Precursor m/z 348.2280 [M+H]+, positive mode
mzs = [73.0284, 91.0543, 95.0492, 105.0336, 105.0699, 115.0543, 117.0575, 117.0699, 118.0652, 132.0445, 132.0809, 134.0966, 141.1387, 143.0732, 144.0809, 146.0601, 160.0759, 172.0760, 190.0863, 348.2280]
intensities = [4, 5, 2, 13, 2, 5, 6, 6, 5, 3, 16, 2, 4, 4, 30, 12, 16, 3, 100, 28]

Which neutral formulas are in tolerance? C19H29N3O3 (-0.5 ppm), C14H29F4N3O2 (+3.3 ppm), C19H32ClF2N (+4.6 ppm); 10 CHNOPSFCl formulas within 5 ppm
Formula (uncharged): C19H29N3O3
Which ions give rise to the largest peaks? 190.0863 C11H12NO2+; 160.0759 C10H10NO+; 146.0601 C9H8NO+; 144.0809 C10H10N+; 132.0809 C9H10N+; 117.0699 C9H9+; 117.0575 C8H7N+; 105.0336 C7H5O+
Deduced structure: CC(C)(O)CN1CCN(C(=O)c2ccccc2N2CCOCC2)CC1
Which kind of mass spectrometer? Orbitrap ID-X
Energy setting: merged NCE 20/30/60
